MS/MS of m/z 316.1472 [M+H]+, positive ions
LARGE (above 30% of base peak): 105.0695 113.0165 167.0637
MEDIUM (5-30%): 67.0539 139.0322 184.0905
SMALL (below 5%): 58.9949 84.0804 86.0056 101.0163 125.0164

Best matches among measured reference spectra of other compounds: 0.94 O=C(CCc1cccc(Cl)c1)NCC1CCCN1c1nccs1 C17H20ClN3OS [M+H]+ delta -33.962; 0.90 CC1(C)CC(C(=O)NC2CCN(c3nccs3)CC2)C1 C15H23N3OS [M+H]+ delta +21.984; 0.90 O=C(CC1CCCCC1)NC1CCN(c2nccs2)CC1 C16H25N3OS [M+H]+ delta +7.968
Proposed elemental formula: C17H21N3OS
Q: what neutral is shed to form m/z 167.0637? C9H11NO
Elucidated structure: C1(CNC(=O)Cc2cccc(C)c2)CCCN1c1nccs1
Instrument: Orbitrap ID-X
Collision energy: NCE 60
